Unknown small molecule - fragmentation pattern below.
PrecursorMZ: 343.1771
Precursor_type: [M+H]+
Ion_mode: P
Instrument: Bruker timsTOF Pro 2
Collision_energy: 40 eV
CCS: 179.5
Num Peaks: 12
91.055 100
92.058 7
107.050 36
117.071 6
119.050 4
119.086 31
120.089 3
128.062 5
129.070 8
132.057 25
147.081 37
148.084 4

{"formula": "C18H22N4O3", "smiles": "Nc1nnc(C23COCC2CN(Cc2ccccc2OC2CC2)C3)o1"}
